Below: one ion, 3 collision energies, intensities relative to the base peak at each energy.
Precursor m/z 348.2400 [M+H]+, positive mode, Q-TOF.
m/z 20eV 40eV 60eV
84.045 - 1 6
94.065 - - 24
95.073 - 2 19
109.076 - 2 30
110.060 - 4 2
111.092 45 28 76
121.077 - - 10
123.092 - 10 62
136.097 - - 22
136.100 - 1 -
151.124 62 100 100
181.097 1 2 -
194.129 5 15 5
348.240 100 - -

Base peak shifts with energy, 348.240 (C18H30N5O2+) first, then 151.124 (C9H15N2+) at the top of the ramp.
Top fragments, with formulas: 194.129 C10H16N3O+; 151.124 C9H15N2+; 123.092 C7H11N2+; 121.077 C7H9N2+; 111.092 C6H11N2+; 109.076 C6H9N2+; 95.073 C6H9N+; 94.065 C6H8N+
Assigned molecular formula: C18H29N5O2
Inferred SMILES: CCc1noc(CC)c1CNC(=O)NC(CC)c1c(C)nn(C)c1C
